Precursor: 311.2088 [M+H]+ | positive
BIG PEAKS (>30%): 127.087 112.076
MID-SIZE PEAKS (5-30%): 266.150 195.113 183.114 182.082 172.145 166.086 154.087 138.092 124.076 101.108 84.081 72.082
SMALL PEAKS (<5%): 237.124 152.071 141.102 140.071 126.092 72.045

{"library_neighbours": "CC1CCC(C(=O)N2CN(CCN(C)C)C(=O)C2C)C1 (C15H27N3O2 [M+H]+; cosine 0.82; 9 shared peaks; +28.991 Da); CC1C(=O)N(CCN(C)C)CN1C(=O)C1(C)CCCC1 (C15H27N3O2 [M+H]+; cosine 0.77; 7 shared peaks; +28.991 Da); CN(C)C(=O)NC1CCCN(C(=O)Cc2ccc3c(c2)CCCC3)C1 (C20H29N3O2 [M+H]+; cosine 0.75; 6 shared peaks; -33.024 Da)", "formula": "C15H26N4O3", "precursor_ion": "C15H27N4O3+", "fragments": "195.113 C10H15N2O2+, 127.087 C6H11N2O+, 112.076 C6H10NO+", "smiles": "CC1C(=O)N(CCN(C)C)CN1C(=O)C1(C)CCC(=O)NC1", "instrument": "Bruker timsTOF Pro 2", "collision_energy": "40 eV"}
